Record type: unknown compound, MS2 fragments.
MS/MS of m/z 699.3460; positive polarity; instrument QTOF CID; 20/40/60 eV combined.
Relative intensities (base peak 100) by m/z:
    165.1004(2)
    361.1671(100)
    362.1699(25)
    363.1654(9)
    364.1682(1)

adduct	[2M+Na]+
neutral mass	338.1776
precursor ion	C32H52N8NaO4S2+
fragments	361.1671 C16H26N4NaO2S+
formula	C16H26N4O2S
smiles	N(CCc1csc(C(C)C)n1)C(=O)N1CCCC(CC(N)=O)C1
